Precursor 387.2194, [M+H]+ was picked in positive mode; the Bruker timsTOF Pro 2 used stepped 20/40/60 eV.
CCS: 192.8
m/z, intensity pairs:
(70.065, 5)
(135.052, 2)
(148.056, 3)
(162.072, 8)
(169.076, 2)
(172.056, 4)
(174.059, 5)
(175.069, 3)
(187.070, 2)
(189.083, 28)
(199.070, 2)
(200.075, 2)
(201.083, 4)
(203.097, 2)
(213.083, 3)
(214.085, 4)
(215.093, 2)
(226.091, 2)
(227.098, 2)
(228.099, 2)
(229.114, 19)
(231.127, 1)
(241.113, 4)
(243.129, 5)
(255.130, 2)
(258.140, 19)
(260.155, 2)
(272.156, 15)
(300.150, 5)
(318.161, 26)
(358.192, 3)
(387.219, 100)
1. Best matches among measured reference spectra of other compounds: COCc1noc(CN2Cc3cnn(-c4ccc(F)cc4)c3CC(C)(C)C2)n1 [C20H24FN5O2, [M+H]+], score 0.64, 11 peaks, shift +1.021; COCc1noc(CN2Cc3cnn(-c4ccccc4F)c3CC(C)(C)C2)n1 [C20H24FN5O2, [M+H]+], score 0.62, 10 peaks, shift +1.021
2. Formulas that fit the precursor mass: C21H27FN4O2 (+0.8 ppm), C15H33Cl2FN6 (-1.7 ppm), C17H31N4O4P (+9.9 ppm); 68 CHNOPSFCl formulas within 10 ppm
3. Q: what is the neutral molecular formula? C21H27FN4O2
4. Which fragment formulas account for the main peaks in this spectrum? 318.161 C17H21FN3O2+; 258.140 C15H17FN3+; 189.083 C11H10FN2+
5. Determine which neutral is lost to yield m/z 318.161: C4H7N
6. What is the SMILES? CC1(C)Cc2c(cnn2-c2ccc(F)cc2)CN(C(=O)COC2(C)CNC2)C1
